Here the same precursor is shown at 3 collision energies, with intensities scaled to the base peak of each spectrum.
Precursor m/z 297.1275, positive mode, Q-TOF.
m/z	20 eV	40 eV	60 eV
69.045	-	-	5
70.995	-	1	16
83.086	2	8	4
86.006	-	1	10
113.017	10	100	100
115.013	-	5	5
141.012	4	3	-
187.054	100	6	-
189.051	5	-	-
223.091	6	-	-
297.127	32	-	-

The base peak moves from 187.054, C7H11N2O2S+, at the lowest energy to 113.017, C4H5N2S+, at the highest.
1. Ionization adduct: [M+H]+
2. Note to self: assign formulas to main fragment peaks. 187.054 C7H11N2O2S+; 113.017 C4H5N2S+
3. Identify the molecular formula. C14H20N2O3S
4. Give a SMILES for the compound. CCOC(=O)Cc1csc(NC(=O)CC2CCCC2)n1
